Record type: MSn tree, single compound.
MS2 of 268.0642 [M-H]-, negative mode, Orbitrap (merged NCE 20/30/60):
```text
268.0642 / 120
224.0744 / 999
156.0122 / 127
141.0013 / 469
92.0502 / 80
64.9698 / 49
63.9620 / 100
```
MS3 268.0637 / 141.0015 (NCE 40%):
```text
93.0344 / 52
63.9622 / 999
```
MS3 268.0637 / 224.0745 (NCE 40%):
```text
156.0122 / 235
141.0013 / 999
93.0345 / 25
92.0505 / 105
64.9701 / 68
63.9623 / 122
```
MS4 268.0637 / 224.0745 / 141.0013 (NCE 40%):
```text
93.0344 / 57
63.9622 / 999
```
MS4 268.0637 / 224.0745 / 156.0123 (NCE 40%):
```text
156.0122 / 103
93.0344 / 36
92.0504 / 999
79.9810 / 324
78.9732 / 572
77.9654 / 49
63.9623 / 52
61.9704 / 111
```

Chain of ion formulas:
C12H14NO4S-, minus C6H9NO2 gives C6H5O2S-
C12H14NO4S-, minus CO2 gives C11H14NO2S-, minus C5H9N gives C6H5O2S-
C12H14NO4S-, minus CO2 gives C11H14NO2S-, minus C5H8 gives C6H6NO2S-
FORMULA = C12H15NO4S
SMILES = S(=O)(=O)(c1ccccc1)N1CCCC(C(=O)O)C1
